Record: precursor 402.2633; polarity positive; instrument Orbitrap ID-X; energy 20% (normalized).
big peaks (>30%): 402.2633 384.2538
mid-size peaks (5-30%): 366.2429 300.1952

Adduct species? [M+H]+. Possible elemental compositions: C24H35NO4 (-1.5 ppm), C19H35F4NO3 (+1.8 ppm), C16H37ClFN5O3 (-2.2 ppm), C17H32F5N5 (-4.4 ppm); 18 CHNOPSFCl formulas within 5 ppm. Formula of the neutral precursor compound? C24H35NO4. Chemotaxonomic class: Aspochalasins. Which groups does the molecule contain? lactam, ketone, alcohol. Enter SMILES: CC1=CC2C3C4OC(C)(CCC4O)C3CC(=O)C23C(=O)NC(CC(C)C)C3C1C.
